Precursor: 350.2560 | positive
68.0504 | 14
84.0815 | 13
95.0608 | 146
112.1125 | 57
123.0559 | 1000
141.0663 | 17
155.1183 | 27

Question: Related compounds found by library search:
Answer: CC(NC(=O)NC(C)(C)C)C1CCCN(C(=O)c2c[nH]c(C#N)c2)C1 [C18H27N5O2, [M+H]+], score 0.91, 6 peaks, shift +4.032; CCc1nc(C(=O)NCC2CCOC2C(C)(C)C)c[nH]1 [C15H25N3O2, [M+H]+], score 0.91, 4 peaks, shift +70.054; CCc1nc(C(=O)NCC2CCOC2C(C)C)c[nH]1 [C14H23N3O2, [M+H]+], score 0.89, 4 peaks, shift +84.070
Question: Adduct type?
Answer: [M+H]+
Question: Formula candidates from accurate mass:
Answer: C16H36N3O3P (-2.0 ppm), C17H36ClN3O2 (-2.5 ppm), C18H31N5O2 (+2.7 ppm), C18H39NOS2 (+4.1 ppm), C13H29F2N9 (-7.7 ppm); 11 CHNOPSFCl formulas within 10 ppm
Question: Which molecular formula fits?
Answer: C18H31N5O2
Question: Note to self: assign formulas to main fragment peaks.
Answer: 123.0559 C6H7N2O+, 112.1125 C7H14N+, 95.0608 C5H7N2+
Question: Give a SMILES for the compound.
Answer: CCc1nc(C(=O)N2CCCC(C(C)NC(=O)NC(C)(C)C)C2)c[nH]1
Question: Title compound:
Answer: 3-tert-butyl-1-{1-[1-(2-ethyl-1H-imidazole-4-carbonyl)piperidin-3-yl]ethyl}urea
Question: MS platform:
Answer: Bruker timsTOF Pro 2
Question: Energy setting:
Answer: 60 eV
Question: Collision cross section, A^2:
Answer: 186.0
